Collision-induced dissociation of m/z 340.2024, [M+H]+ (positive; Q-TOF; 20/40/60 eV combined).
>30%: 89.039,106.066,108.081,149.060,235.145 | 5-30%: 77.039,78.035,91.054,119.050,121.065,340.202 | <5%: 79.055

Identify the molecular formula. C20H25N3O2
Elucidated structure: COCc1cccc(C(=O)N2CCN(C(C)c3cccnc3)CC2)c1
Chemical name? 1-[3-(methoxymethyl)benzoyl]-4-[1-(pyridin-3-yl)ethyl]piperazine
